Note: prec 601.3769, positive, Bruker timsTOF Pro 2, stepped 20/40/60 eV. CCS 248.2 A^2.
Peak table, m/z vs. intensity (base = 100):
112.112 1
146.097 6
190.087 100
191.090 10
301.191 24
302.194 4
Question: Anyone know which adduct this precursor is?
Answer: [2M+H]+
Question: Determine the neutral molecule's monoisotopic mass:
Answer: 300.1838
Question: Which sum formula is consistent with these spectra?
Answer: C18H24N2O2
Question: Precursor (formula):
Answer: C36H49N4O4+
Question: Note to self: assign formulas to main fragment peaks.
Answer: 301.191 C18H25N2O2+; 190.087 C11H12NO2+; 146.097 C10H12N+
Question: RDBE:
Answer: 8
Question: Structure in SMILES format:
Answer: CC(NCC1(C2CC2)CC1)c1ccc(N2CCOC2=O)cc1
